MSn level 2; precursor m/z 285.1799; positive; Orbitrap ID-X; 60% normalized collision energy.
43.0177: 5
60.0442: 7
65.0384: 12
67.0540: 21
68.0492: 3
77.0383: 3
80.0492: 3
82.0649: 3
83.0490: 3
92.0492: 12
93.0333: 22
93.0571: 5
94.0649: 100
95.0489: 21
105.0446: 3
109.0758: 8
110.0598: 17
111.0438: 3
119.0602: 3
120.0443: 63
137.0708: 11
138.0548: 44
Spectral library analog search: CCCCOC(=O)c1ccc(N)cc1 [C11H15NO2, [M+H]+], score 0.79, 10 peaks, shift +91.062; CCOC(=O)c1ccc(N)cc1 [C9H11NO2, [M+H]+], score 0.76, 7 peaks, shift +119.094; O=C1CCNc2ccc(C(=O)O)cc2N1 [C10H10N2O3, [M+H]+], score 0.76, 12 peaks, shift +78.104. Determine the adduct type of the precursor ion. [M+H]+. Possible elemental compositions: C15H25FN2S (+1.3 ppm), C12H26F2N2OS (-2.7 ppm), C14H27ClF2O (+2.7 ppm), C13H27F2O2P (+3.3 ppm), C14H24N2O4 (-3.5 ppm); 7 CHNOPSFCl formulas within 5 ppm. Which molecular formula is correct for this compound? C14H24N2O4. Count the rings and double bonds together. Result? 4. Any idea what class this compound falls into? Organic acids and derivatives > Carboxylic acids and derivatives > Amino acids, peptides, and analogues. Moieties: carboxylic acid; amide; primary amine. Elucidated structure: CCC(CC)OC1C=C(C(=O)O)CC(N)C1NC(C)=O. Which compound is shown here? Oseltamivir acid.
